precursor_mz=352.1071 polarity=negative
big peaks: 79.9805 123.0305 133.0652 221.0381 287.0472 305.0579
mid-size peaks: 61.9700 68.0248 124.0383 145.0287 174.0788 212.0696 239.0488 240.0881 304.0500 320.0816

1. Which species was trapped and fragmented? [M-H]-
2. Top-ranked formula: C14H19N5O4S
3. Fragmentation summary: 305.0579 C14H13N2O4S-; 133.0652 C9H9O-; 123.0305 C4H3N4O-
4. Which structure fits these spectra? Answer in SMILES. COc1cc(C(C)C)c(Oc2cnc(N)nc2N)cc1S(N)(=O)=O
5. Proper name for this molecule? Gefapixant
6. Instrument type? Orbitrap ID-X
7. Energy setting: 60% (normalized)
